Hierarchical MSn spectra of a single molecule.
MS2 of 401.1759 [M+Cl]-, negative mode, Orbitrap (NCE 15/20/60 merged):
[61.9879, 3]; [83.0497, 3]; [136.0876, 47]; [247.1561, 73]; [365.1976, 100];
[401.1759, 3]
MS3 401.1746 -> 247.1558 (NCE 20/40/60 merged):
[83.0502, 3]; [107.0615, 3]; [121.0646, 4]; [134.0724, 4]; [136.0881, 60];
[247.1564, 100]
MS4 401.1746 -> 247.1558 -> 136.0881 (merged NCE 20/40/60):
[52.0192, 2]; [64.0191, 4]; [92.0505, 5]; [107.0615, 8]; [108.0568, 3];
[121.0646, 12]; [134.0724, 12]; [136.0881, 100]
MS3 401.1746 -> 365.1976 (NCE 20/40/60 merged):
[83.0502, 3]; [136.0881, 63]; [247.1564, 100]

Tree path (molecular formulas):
C21H26ClN4O2- -(C8H7ClO)-> C13H19N4O- -(C6H9NO)-> C7H10N3-
C21H26ClN4O2- -(ClH)-> C21H25N4O2-
Question: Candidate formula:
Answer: C21H26N4O2
Question: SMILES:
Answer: c12nn(C)c(NC(=O)C3CCCN(C(=O)Cc4ccccc4)C3)c1CCC2
